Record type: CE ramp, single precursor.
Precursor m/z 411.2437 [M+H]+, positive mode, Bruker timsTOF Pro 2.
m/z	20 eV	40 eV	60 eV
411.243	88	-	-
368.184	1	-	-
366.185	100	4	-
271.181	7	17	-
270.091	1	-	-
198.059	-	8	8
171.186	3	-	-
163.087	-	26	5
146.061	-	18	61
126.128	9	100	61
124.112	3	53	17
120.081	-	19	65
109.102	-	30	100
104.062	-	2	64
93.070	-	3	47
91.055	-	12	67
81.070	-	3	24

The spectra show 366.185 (C18H28N3O3S+) as the strongest signal at low energy, with 109.102 (C8H13+) taking its place at high energy.
FRAGMENTS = 366.185 C18H28N3O3S+; 271.181 C17H23N2O+; 163.087 C9H11N2O+; 146.061 C9H8NO+; 126.128 C8H16N+; 124.112 C8H14N+; 120.081 C8H10N+; 109.102 C8H13+
FORMULA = C20H34N4O3S
SMILES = CNS(=O)(=O)Cc1ccc(CNC(=O)NCC2(N(C)C)CCCCCC2)cc1
NAME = 1-{[1-(dimethylamino)cycloheptyl]methyl}-3-({4-[(methylsulfamoyl)methyl]phenyl}methyl)urea
